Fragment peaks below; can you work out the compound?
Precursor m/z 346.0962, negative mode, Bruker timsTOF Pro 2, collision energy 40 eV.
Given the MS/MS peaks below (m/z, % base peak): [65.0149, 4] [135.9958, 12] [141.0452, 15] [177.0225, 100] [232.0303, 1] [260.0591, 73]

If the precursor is [M-H]-, then M = 346.0962 + 1.0073 = 347.1035 Da.
80 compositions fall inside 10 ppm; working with C17H18ClN3O3 (-0.6 ppm; RDBE 10).
Going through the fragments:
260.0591 C13H11ClN3O-, loss of C4H6O2
177.0225 C9H6ClN2-, loss of C8H11NO3
141.0452 C9H5N2-, loss of C8H12ClNO3
65.0149 C3HN2-, loss of C14H16ClNO3
The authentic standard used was 3-{1-[5-(2-chlorophenyl)-1H-pyrazol-3-yl]-N-cyclopropylformamido}-2-methylpropanoic acid, C17H18ClN3O3, SMILES CC(CN(C(=O)c1cc(-c2ccccc2Cl)[nH]n1)C1CC1)C(=O)O.
